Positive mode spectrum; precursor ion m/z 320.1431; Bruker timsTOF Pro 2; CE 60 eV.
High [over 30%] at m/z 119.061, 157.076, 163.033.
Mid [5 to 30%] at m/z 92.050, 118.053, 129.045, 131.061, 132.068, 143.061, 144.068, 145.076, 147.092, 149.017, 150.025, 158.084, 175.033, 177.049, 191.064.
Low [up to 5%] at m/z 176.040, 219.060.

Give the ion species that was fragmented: [M+H]+. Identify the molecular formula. C16H21N3O2S. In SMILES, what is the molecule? CCn1c(SCC(=O)NCC2CCCO2)nc2ccccc21.
